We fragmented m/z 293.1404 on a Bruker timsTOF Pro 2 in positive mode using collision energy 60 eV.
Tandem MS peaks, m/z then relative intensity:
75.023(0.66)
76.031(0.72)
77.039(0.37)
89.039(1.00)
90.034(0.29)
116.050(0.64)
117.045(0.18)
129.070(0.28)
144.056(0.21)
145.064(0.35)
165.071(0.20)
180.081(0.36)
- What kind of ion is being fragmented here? [M+H]+
- Mass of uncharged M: 292.1324
- Propose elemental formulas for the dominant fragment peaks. 116.050 C8H6N+, 89.039 C7H5+, 77.039 C6H5+, 76.031 C6H4+, 75.023 C6H3+
- Composition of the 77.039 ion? C6H5+
- Which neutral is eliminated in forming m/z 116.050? C9H11N3O
- Class-specific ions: 77.039 = phenyl
- Composition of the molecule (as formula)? C17H16N4O
- SMILES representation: Cc1ccc(C)c(NC(=O)c2cccc(-n3ccnn3)c2)c1
